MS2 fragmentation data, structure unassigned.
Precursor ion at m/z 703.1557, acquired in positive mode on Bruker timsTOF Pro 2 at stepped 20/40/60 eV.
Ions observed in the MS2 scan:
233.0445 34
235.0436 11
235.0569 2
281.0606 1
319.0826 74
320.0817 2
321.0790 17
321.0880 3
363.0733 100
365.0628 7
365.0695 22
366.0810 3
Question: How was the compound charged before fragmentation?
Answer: [2M+Na]+
Question: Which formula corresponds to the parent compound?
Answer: C15H17ClN2O5
Question: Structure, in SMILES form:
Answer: c1cccc(Cl)c1N1CC(NC(=O)C(C)(OC)C(=O)O)CC1=O
Question: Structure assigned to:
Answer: 2-{[1-(2-chlorophenyl)-5-oxopyrrolidin-3-yl]carbamoyl}-2-methoxy-2-methylacetic acid
